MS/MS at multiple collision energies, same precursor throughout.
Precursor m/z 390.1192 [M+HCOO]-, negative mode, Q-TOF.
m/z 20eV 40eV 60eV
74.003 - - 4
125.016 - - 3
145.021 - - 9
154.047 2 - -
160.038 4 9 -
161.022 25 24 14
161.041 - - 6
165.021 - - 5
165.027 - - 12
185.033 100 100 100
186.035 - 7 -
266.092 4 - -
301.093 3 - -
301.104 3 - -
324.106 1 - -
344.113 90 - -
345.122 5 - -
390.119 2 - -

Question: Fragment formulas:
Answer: 344.113 C14H14F4N5O-
Question: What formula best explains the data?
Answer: C14H15F4N5O
Question: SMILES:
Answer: OCC1CC(F)CN1Cc1nnnn1-c1ccc(C(F)(F)F)cc1
